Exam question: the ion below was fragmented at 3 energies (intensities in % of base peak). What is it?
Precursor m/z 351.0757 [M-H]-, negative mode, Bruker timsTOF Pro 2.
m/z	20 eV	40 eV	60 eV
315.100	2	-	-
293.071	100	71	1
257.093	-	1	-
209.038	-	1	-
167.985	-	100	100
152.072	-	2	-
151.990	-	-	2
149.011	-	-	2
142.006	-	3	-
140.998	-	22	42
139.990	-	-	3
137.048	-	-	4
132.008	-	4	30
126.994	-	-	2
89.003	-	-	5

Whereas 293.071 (C14H14ClN2O3-) is the most intense fragment under gentle conditions, 167.985 (C7H3ClNO2-) prevails under harsh ones.
- Fragmentation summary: 293.071 C14H14ClN2O3-, 167.985 C7H3ClNO2-, 132.008 C7H2NO2-
- Top-ranked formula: C16H17ClN2O5
- Compound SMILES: Cc1noc(C)c1C(C)C(=O)Nc1ccc(OCC(=O)O)c(Cl)c1
